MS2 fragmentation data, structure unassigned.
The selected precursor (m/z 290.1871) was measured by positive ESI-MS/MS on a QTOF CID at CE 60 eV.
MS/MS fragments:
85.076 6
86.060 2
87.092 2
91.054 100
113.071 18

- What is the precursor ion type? [M+H]+
- Formula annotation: C16H23N3O2
- What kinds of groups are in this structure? lactam; urea; benzene ring; piperazine
- Propose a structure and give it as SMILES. CCC(Cc1ccccc1)NC(=O)N1CCN(C)C(=O)C1
